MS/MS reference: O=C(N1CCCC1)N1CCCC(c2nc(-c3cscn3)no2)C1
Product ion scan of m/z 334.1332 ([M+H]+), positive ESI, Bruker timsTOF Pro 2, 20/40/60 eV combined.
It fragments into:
# 质荷比	相对强度	归属
94.0658	6	C6H8N+
98.0607	73	C5H8NO+
123.9968	5	C4H2N3S+
151.9918	50	C5H2N3OS+
220.0548	7	C10H10N3OS+
235.0653	7	C10H11N4OS+
263.0605	23	C11H11N4O2S+
334.1342	100	C15H20N5O2S+
CCS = 175.3
